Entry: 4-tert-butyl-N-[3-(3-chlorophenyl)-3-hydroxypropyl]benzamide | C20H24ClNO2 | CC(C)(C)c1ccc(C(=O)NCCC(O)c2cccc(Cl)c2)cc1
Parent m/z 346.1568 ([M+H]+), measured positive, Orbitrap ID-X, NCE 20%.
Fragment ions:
mz | Abundance
151.0309 | 10
161.0960 | 100
190.1225 | 9
328.1460 | 36
